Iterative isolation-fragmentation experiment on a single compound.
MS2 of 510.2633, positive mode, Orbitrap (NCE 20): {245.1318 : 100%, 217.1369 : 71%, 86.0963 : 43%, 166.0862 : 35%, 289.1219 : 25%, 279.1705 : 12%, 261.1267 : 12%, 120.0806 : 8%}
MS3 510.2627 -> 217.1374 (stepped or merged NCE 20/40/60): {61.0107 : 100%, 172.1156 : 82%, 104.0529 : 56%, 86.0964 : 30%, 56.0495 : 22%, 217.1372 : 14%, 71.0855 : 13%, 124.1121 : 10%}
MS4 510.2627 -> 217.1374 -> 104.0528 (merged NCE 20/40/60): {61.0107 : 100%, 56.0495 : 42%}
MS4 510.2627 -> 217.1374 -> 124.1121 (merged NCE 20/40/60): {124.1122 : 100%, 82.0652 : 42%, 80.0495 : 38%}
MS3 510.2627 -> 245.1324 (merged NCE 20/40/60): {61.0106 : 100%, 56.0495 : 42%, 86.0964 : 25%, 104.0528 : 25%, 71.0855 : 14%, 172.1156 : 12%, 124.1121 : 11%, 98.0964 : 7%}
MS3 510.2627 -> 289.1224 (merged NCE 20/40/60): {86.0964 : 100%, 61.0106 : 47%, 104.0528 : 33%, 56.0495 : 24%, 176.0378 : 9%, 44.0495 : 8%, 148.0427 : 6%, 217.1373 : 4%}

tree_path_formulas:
C25H40N3O6S+ -(C15H19NO5)-> C10H21N2OS+ -(C6H11NO)-> C4H10NS+
C25H40N3O6S+ -(C15H19NO5)-> C10H21N2OS+ -(C2H7NOS)-> C8H14N+
Q: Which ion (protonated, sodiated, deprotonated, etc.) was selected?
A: [M+H]+
Q: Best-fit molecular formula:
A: C25H39N3O6S
Q: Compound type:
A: Organic acids and derivatives > Carboxylic acids and derivatives > Amino acids, peptides, and analogues
Q: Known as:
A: Boc-Met-Leu-Phe-OH
Q: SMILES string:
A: CSCCC(NC(=O)OC(C)(C)C)C(=O)NC(CC(C)C)C(=O)NC(Cc1ccccc1)C(=O)O
